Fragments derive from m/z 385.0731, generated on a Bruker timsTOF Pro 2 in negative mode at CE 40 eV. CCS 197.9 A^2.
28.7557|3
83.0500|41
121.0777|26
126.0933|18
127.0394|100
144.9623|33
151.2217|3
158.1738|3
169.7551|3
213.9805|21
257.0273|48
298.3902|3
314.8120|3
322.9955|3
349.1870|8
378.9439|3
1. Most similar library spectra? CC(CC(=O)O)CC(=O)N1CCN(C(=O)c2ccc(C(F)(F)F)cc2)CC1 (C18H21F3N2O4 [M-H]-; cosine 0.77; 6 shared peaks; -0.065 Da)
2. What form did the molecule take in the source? [M-H]-
3. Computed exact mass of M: 386.0800
4. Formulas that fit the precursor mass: C17H20Cl2N2O4 (+0.9 ppm), C13H12F6N4O3 (-2.5 ppm), C10H16F2N6O6S (-4.2 ppm), C14H17ClFN6O2P (-5.0 ppm); 191 CHNOPSFCl formulas within 10 ppm
5. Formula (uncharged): C17H20Cl2N2O4
6. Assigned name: 5-[4-(3,5-dichlorobenzoyl)piperazin-1-yl]-3-methyl-5-oxopentanoic acid
7. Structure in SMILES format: CC(CC(=O)O)CC(=O)N1CCN(C(=O)c2cc(Cl)cc(Cl)c2)CC1
